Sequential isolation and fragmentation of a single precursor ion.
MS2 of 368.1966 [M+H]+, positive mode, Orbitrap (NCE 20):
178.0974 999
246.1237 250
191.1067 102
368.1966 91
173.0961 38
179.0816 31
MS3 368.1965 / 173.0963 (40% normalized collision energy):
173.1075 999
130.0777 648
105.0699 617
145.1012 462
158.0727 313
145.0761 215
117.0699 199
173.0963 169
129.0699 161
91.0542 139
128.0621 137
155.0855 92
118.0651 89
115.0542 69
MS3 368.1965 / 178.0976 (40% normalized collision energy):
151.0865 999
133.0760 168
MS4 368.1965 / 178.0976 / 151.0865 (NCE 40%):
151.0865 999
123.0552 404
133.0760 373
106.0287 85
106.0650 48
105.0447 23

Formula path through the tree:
C21H26N3O3+, minus C9H13N3O2 gives C12H13O+
C21H26N3O3+, minus C12H14O2 gives C9H12N3O+, minus CHN gives C8H11N2O+
{"formula": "C21H25N3O3", "smiles": "NC(=O)c1ccc2c(n1)N(C(=O)CCCOc1ccc(C)c(C)c1)CCC2"}
